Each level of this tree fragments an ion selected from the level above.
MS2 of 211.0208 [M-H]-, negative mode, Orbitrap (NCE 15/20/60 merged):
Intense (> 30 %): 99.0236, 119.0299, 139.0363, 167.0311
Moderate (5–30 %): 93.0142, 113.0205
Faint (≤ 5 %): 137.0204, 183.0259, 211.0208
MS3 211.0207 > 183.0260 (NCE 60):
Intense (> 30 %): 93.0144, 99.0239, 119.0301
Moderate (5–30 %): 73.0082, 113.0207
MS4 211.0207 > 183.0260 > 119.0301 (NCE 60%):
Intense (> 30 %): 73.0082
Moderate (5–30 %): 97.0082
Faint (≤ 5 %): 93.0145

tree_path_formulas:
C10H5F2O3- -(CO)-> C9H5F2O2- -(CHFO2)-> C8H4F-
FORMULA: C10H6F2O3
SMILES: Cc1c(C(=O)O)oc2c(F)cc(F)cc12
